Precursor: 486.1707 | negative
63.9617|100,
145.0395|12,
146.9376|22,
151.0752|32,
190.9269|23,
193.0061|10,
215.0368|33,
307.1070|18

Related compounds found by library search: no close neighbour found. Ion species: [M-H]-. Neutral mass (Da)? 487.1777. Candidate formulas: C24H29N3O6S (+0.6 ppm), C14H33ClF2N5O7P (+1.1 ppm), C23H34ClNO6S (-3.2 ppm), C25H22F5N5 (-3.2 ppm); 142 CHNOPSFCl formulas within 5 ppm. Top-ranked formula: C24H29N3O6S. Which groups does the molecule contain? amide, sulfone, methoxy, benzene ring, morpholine, imidazole. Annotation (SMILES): COc1cc(CS(=O)(=O)c2nc3ccccc3n2CC(=O)N2CC(C)OC(C)C2)cc(OC)c1. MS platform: Orbitrap ID-X. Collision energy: NCE 30%.
